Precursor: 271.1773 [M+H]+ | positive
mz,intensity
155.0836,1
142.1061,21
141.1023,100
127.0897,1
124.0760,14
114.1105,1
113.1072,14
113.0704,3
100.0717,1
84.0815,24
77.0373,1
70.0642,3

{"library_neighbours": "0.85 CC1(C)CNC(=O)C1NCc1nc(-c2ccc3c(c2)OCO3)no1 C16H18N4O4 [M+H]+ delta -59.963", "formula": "C12H22N4O3", "precursor_ion": "C12H23N4O3+", "smiles": "CC(C)NC(=O)NC(=O)C(C)N(C)C1CCNC1=O", "name": "1-{2-[methyl(2-oxopyrrolidin-3-yl)amino]propanoyl}-3-(propan-2-yl)urea", "instrument": "Bruker timsTOF Pro 2", "collision_energy": "40 eV", "ccs": "160.6"}
